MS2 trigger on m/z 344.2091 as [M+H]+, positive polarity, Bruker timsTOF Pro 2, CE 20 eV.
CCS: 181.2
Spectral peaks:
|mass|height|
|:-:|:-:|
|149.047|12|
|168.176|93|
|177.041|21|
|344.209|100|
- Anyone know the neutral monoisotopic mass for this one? 343.2008
- Can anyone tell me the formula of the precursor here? C18H26N5O2+
- What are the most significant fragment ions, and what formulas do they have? 177.041 C7H5N4O2+; 168.176 C11H22N+; 149.047 C6H5N4O+
- Propose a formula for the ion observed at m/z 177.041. C7H5N4O2+
- Mass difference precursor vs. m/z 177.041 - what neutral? C11H21N
- Which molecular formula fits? C18H25N5O2
- how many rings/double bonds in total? 9
- Groups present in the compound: amide, piperidine, pyrazole
- Report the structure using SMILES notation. O=C(Cn1ncn2nccc2c1=O)N1CCCC2(CCCCCC2)C1
